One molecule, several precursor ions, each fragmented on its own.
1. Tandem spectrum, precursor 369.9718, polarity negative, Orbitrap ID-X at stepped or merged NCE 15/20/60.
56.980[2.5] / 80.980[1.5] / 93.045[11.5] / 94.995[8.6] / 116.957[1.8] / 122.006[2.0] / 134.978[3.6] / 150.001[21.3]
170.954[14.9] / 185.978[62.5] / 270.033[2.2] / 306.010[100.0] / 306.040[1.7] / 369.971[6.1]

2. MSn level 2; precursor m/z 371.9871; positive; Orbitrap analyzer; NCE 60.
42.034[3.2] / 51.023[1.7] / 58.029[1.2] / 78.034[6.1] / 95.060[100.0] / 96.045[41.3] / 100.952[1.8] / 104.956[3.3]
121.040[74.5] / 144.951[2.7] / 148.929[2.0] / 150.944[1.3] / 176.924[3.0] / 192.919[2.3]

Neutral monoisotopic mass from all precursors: 370.9791 from 369.9718 as [M-H]-, 370.9798 from 371.9871 as [M+H]+.
1. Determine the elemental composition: C13H10ClN3O4S2
2. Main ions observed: from the [M-H]- precursor, 306.010 C13H9ClN3O2S-; 185.978 C7H5ClNOS-; 150.001 C7H4NOS-; 93.045 C5H5N2-
3. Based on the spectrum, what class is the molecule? Carboxylic acids and derivatives / Amino acids, peptides, and analogues
4. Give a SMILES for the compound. CN1C(C(=O)Nc2ccccn2)=C(O)c2sc(Cl)cc2S1(=O)=O
5. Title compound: Lornoxicam
